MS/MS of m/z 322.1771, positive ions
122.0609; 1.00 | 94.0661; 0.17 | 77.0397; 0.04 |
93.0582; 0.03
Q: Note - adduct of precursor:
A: [M+H]+
Q: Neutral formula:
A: C16H23N3O4
Q: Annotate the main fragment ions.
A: 122.0609 C7H8NO+, 94.0661 C6H8N+, 77.0397 C6H5+
Q: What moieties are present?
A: carboxylic acid; amide; tertiary amine; piperazine
Q: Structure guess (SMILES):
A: Cc1ccc(C(=O)N2CCN(C3(C(=O)O)CCOC3)CC2)n1C
Q: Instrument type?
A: Bruker timsTOF Pro 2
Q: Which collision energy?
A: 60 eV
Q: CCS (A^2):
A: 176.2
